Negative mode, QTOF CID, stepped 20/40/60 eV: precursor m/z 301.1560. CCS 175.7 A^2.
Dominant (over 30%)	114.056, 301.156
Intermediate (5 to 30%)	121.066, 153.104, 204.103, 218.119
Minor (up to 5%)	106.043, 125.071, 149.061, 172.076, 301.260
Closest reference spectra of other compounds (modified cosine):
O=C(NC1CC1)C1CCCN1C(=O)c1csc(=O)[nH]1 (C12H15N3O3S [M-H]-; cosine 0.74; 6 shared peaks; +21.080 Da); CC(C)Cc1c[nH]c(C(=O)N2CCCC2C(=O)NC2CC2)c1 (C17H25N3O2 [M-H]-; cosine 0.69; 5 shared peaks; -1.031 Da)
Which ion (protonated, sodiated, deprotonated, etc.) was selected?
[M-H]-
Candidate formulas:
C17H22N2O3 (+0.8 ppm), C14H26ClF3O (+2.8 ppm), C12H22F4N2O2 (+5.1 ppm), C10H19FN8O2 (+5.9 ppm), C15H21F3N2O (+8.9 ppm); 21 CHNOPSFCl formulas within 10 ppm
From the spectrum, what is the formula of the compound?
C17H22N2O3
For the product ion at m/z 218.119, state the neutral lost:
C4H5NO
Structural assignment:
C1CCC(C(=O)NC2CC2)N1C(=O)c1cc(CC)ccc1O
